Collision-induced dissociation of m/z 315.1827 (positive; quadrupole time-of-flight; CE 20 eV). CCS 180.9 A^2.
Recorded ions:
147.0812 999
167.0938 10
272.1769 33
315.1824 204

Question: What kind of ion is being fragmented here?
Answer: [M+H]+
Question: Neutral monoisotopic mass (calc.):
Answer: 314.1743
Question: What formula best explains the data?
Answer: C17H22N4O2
Question: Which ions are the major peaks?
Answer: 272.1769 C16H22N3O+, 147.0812 C10H11O+
Question: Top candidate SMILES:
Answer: CC(C)c1ccc(C(=O)N2CCC(c3nnc(N)o3)CC2)cc1
